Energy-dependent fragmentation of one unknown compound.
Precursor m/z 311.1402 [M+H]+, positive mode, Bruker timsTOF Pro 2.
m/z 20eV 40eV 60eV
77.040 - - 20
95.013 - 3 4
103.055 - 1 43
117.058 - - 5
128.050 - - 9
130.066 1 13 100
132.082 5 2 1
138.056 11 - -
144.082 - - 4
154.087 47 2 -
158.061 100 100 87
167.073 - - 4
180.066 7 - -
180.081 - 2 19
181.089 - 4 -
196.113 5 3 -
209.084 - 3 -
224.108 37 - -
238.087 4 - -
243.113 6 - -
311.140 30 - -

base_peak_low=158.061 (C10H8NO+); base_peak_high=130.066 (C9H8N+)
Fragments	158.061 C10H8NO+, 154.087 C8H12NO2+, 138.056 C7H8NO2+, 130.066 C9H8N+, 103.055 C8H7+, 77.040 C6H5+
Formula	C18H18N2O3
Smiles	c1ccoc1C1CN(C(=O)c2c(C)[nH]c3ccccc23)CCO1
